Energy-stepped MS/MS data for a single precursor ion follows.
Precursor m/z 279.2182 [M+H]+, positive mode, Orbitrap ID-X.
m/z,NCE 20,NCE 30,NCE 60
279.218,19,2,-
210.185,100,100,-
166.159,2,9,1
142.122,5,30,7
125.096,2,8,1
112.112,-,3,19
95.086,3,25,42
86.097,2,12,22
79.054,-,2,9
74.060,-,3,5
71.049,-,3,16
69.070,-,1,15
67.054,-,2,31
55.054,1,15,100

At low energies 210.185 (C13H24NO+) dominates the spectrum; 55.054 (C4H7+) does so at high energies.
FORMULA	C15H26N4O
SMILES	CC(NC1CCOC2(CCC2)C1)C(C)(C)n1cncn1
